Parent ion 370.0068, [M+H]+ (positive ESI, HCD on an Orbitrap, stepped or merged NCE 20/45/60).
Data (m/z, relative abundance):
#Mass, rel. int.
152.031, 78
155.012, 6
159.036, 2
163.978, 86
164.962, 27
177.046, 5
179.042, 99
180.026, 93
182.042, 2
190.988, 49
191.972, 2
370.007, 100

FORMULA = C14H7Cl2F2N5O
SMILES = O=c1c(Cl)c(Cl)cnn1-c1cc(Nc2c(F)cccc2F)ncn1
